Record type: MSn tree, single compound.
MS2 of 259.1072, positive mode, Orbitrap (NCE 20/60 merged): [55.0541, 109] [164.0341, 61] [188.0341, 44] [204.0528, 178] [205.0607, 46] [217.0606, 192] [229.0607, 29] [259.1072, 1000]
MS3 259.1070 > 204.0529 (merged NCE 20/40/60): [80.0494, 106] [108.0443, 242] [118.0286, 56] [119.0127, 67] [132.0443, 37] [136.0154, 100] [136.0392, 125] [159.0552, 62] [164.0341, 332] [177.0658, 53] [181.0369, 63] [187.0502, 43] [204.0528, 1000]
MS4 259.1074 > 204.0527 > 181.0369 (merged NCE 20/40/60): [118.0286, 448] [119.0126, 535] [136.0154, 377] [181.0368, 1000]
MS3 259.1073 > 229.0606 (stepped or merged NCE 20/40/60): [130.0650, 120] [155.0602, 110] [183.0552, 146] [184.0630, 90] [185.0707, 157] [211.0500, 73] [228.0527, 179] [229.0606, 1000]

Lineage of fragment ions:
C14H15N2O3+ -(C4H7)-> C10H8N2O3+
C14H15N2O3+ -(C2H6)-> C12H9N2O3+
- Which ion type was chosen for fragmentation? [M+H]+
- Molecular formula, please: C14H14N2O3
- SMILES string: O=C(O)c1ccc2c(=O)n3c(nc2c1)CCCCC3
